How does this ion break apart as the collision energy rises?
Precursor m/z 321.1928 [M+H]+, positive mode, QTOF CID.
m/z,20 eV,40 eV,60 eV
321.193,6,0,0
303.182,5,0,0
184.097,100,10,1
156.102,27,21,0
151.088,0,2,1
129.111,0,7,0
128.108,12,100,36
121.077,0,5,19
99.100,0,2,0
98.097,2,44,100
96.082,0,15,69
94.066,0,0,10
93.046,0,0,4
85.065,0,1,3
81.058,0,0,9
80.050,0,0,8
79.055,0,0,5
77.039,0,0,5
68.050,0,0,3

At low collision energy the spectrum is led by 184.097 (C9H14NO3+); at high energy, 98.097 (C6H12N+) takes over.
Exercise: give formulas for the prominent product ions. 184.097 C9H14NO3+; 156.102 C8H14NO2+; 128.108 C7H14NO+; 121.077 C7H9N2+; 98.097 C6H12N+; 96.082 C6H10N+
Neutral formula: C16H24N4O3
Proposed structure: COC1CCCCN(CC(=O)NCCc2nccnc2C)C1=O
